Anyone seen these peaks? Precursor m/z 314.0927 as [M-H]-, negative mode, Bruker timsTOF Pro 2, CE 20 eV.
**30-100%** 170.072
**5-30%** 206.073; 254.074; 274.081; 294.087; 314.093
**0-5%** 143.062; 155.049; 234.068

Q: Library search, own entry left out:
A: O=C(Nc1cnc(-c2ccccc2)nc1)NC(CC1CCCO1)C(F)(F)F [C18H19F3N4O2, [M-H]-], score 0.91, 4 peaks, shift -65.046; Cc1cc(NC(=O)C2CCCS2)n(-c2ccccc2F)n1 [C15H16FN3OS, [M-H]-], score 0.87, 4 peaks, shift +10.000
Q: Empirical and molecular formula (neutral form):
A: C14H13F4N3O
Q: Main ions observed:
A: 294.087 C14H11F3N3O-, 206.073 C13H8N3-, 170.072 C10H8N3-
Q: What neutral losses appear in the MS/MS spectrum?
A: FH (hydrogen fluoride) to 294.087
Q: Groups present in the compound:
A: amide; benzene ring; pyrazole; trifluoromethyl; aryl fluoride
Q: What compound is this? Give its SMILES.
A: Cc1cc(NC(=O)CCC(F)(F)F)n(-c2ccccc2F)n1
